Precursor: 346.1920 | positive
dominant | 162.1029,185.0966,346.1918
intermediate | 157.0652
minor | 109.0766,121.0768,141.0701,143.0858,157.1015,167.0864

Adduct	[M+H]+
Formula	C22H23N3O
Smiles	N#CCCN(Cc1ccccn1)C(=O)C1CC12CCCc1ccccc12
Instrument	Bruker timsTOF Pro 2
Collision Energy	20 eV
Ccs	180.2
